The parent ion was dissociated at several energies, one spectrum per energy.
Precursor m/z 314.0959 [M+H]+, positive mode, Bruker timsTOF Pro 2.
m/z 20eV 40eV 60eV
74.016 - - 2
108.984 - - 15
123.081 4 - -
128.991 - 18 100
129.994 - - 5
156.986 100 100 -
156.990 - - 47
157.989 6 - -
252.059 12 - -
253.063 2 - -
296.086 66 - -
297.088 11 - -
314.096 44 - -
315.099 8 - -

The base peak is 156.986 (C7H3ClFO+) when the collision energy is low and 128.991 (C6H3ClF+) when it is high.
- Anyone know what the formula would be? C15H17ClFNO3
- Assigned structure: O=C(O)CC1CCCN(C(=O)c2cc(F)cc(Cl)c2)CC1
